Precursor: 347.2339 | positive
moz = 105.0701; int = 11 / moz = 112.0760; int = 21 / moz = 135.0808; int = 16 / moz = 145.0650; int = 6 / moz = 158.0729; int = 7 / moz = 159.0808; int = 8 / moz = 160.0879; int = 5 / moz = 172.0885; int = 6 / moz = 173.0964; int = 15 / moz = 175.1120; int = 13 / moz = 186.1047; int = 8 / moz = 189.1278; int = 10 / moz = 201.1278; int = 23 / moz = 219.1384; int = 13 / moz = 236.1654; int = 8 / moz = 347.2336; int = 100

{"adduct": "[M+H]+", "formula": "C20H30N2O3", "fragments": "219.1384 C14H19O2+; 201.1278 C14H17O+; 173.0964 C12H13O+; 135.0808 C9H11O+; 112.0760 C6H10NO+", "groups": "amide, methoxy, primary amine, benzene ring", "smiles": "COc1ccc(C)cc1C1(CNC(=O)C2CCC(N)C2)CCOCC1", "instrument": "Bruker timsTOF Pro 2", "collision_energy": "20/40/60 eV combined", "ccs": "188.9"}
